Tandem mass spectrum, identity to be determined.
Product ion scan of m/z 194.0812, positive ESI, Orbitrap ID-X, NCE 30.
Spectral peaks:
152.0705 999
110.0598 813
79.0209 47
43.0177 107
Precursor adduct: [M+H]+
Can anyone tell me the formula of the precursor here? C10H12NO3+
Annotated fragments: 152.0705 C8H10NO2+, 110.0598 C6H8NO+, 43.0177 C2H3O+
Give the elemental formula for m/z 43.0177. C2H3O+
What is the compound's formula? C10H11NO3
Hydrogen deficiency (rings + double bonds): 6
Any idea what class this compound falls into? Benzenoids > Phenol esters
Structural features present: ester; amide; benzene ring
Proposed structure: CC(=O)Nc1ccc(OC(C)=O)cc1
Q: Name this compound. Diacetamate
